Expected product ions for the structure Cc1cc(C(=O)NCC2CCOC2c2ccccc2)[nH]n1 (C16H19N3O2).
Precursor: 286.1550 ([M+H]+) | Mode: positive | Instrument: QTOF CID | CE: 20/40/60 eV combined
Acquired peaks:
+++, above 30% of base peak:
109.0401 [C5H5N2O+]
++, 5-30%:
128.0626 [C10H8+], 138.0668 [C6H8N3O+]
+, below 5%:
126.0665 [C5H8N3O+], 143.0859 [C11H11+]
Collision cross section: 168.1
